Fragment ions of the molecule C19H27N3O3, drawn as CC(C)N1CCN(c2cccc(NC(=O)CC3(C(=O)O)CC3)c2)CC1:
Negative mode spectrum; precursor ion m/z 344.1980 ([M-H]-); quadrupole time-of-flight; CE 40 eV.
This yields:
abundant [over 30%]: 300.2091 [C18H26N3O-], 218.1663 [C13H20N3-]
less abundant [5 to 30%]: 326.1886 [C19H24N3O2-], 298.1911 [C18H24N3O-], 201.1020 [C12H13N2O-], 81.0349 [C5H5O-]
low abundance [up to 5%]: 258.1983 [C16H24N3-], 147.0915 [C9H11N2-], 133.0783 [C8H9N2-], 125.0220
CCS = 197.9
